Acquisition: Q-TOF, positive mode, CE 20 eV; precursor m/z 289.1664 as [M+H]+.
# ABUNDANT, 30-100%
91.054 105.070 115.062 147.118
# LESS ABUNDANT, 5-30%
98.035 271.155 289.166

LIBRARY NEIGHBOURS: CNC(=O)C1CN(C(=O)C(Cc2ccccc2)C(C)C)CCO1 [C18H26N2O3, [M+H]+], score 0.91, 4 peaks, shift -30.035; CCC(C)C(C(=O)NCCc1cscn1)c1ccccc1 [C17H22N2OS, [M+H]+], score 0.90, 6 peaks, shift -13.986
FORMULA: C15H20N4O2
NEUTRAL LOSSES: H2O (water) to 271.155
SMILES: CC(C)CC(C(=O)NCc1n[nH]c(=O)[nH]1)c1ccccc1
NAME: 4-methyl-N-[(5-oxo-4,5-dihydro-1H-1,2,4-triazol-3-yl)methyl]-2-phenylpentanamide
